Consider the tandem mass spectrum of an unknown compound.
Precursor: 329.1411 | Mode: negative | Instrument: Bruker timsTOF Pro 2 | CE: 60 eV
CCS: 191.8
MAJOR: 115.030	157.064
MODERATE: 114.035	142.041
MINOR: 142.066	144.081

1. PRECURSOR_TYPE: [M-H]-
2. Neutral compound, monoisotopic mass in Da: 330.1481
3. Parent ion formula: C20H17N4O-
4. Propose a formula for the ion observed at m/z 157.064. C11H9O-
5. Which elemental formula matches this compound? C20H18N4O
6. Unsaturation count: 14
7. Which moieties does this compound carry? amide; benzene ring
8. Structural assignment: Cc1nnc(-c2ccc(C(=O)N3CC4(CC4)c4ccccc43)cc2)[nH]1
9. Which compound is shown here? 1'-[4-(5-methyl-4H-1,2,4-triazol-3-yl)benzoyl]-1',2'-dihydrospiro[cyclopropane-1,3'-indole]
